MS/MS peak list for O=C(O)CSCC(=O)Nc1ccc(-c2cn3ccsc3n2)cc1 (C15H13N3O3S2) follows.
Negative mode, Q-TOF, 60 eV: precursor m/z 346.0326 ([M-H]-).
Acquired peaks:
major [>30%] at m/z 214.045; 188.029; 161.018; 155.048; 129.046; 117.045; 97.994.
moderate [5-30%] at m/z 213.036; 187.034; 181.063; 143.060; 83.992.
minor [<5%] at m/z 254.041; 215.042; 160.021; 157.064; 121.994.
Collision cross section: 188.4
